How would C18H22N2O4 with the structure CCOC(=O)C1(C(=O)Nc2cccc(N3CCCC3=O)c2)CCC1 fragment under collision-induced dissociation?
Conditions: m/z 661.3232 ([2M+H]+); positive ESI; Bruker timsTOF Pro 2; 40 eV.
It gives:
99.044 200 C5H7O2+
127.076 126 C7H11O2+
155.071 296 C8H11O3+
203.083 147 C11H11N2O2+
257.092 407 C14H13N2O3+
285.123 958 C16H17N2O3+
313.156 155 C18H21N2O3+
331.166 999 C18H23N2O4+
